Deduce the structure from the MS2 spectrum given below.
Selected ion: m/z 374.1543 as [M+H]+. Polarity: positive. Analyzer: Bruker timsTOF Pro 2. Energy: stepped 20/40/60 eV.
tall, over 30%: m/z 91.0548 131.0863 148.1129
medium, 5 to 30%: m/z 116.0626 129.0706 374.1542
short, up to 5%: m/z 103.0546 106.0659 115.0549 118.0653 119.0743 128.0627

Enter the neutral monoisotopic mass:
373.1460
Precursor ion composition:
C19H24N3O3S+
Major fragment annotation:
148.1129 C10H14N+, 131.0863 C10H11+, 129.0706 C10H9+, 116.0626 C9H8+, 91.0548 C7H7+
Formula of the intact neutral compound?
C19H23N3O3S
SMILES:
NS(=O)(=O)c1ccc(CCNC(=O)NC(c2ccccc2)C2CC2)cc1
Q: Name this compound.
1-[cyclopropyl(phenyl)methyl]-3-[2-(4-sulfamoylphenyl)ethyl]urea
